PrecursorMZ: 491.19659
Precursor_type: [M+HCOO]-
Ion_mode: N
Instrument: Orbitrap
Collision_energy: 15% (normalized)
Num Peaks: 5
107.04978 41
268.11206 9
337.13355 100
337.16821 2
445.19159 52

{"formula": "C22H30N4O4S", "smiles": "O(CCNC(=O)Nc1cccc(S(=O)(=O)N2CCCN(C)CC2)c1)c1ccccc1C"}
